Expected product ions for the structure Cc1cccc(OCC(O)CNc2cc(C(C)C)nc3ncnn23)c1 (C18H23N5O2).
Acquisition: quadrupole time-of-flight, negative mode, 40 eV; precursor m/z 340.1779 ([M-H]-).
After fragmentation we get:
[202.111 78.5] = C10H12N5-
[187.101 5.1]
[176.096 2.0] = C8H10N5-
[161.083 30.7] = C8H9N4-
[107.050 100.0] = C7H7O-
